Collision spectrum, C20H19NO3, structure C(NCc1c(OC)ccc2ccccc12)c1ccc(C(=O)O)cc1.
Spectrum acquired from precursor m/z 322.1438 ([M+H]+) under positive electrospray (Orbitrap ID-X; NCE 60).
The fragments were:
115.054,12 / 128.062,3 / 141.070,100 / 143.085,5 / 171.080,17
